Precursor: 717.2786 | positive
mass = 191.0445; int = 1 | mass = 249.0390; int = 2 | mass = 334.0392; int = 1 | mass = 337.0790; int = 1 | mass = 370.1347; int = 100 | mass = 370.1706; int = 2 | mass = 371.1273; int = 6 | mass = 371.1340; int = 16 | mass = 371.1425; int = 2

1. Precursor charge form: [2M+Na]+
2. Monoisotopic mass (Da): 347.1457
3. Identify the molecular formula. C15H20F3N3O3
4. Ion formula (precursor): C30H40F6N6NaO6+
5. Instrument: Bruker timsTOF Pro 2
6. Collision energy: stepped 20/40/60 eV
7. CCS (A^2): 248.2
